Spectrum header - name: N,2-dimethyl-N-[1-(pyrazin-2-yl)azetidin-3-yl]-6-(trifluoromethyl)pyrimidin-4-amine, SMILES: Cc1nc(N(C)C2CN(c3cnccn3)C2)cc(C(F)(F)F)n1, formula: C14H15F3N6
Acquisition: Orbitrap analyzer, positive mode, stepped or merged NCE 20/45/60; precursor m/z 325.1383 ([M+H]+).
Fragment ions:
Ion m/z	Intensity (%)	ion
325.1386	100	C14H16F3N6+
134.0712	79	C7H8N3+
107.0602	25	C6H7N2+
177.0636	22
218.0902	18	C9H11F3N3+
230.0903	17	C10H11F3N3+
97.0395	12
216.0746	11	C9H9F3N3+
